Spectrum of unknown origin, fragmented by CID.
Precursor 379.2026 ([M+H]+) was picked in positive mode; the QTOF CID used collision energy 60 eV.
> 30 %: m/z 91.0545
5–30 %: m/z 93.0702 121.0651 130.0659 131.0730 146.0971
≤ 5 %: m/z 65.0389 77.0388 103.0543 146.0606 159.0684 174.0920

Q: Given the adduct [M+H]+, what is the neutral mass? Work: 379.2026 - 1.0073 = 378.1953 Da.
My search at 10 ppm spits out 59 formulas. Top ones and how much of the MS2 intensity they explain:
C20H27FN2O4 -0.4 ppm, 100%
C16H26N8OS +0.8 ppm, 100%
C23H26N2O3 +2.6 ppm, 100%
Tied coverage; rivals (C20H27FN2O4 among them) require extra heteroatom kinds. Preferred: C23H26N2O3, +2.6 ppm, RDBE 12.
How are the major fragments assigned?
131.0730 C9H9N+, loss of C14H18NO3
130.0659 C9H8N+, loss of C14H19NO3; indolylmethyl (quinolinium)
121.0651 C8H9O+, loss of C15H18N2O2
93.0702 C7H9+, loss of C16H18N2O3
91.0545 C7H7+, loss of C16H20N2O3; benzyl/tropylium
Fragment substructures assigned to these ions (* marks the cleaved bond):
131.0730 *Cc1c[nH]c2cccc(*)c12
130.0659 *Cc1c[nH]c2cccc(*)c12
121.0651 *Cc1ccccc1OC
93.0702 *Cc1ccccc1*
Our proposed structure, C1(N(Cc2ccccc2OC)C(=O)Cc2c[nH]c3cccc(OCC)c23)CC1, matches the formula C23H26N2O3.
